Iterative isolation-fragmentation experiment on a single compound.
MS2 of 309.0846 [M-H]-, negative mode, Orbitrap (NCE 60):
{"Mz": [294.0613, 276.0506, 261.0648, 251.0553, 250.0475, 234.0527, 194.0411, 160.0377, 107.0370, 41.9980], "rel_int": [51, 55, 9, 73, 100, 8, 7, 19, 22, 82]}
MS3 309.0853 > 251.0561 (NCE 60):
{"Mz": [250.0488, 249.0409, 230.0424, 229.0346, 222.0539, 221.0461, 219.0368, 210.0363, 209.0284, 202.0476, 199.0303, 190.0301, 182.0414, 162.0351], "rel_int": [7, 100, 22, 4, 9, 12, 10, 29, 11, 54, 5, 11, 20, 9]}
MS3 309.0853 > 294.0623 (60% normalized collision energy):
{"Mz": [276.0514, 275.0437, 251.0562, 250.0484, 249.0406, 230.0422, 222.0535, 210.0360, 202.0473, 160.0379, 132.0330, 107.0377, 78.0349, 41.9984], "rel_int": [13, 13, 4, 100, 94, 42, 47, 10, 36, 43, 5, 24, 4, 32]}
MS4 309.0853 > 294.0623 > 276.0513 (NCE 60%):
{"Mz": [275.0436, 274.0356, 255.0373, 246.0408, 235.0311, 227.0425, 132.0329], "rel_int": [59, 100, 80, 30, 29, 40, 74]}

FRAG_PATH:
C15H12F3N2O2- -(C2H4NO)-> C13H8F3NO-
C15H12F3N2O2- -(CH3)-> C14H9F3N2O2- -(H2O)-> C14H7F3N2O-
Formula	C15H13F3N2O2
Smiles	COc1ccc(Nc2cccc(C(F)(F)F)c2)c(C(N)=O)c1
